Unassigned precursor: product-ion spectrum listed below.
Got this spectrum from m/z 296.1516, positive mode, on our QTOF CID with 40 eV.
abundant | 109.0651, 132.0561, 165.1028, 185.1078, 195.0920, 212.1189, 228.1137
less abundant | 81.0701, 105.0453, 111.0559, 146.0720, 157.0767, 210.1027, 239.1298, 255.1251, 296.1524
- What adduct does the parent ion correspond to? [M+H]+
- What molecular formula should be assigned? C16H17N5O
- Detected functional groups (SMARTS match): aniline nitrogen; nitrile; pyridine; pyrrolidine
- Structure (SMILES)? Cc1nnc(C23CCCC2CN(c2cnccc2C#N)C3)o1
